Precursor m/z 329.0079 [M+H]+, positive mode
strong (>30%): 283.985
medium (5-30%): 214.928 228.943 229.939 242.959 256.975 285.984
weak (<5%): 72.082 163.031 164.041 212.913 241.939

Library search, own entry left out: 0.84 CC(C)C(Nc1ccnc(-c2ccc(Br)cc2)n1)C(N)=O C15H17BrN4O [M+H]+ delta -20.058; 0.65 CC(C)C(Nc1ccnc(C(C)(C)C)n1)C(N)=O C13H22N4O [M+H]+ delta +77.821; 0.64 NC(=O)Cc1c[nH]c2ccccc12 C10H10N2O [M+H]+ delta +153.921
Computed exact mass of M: 327.9993
Formula: C11H13BrN4OS
Rings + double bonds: 7
Predicted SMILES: CC(C)C(Nc1ncnc2cc(Br)sc12)C(N)=O
Which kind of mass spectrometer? Bruker timsTOF Pro 2
Energy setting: 40 eV
CCS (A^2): 167.5
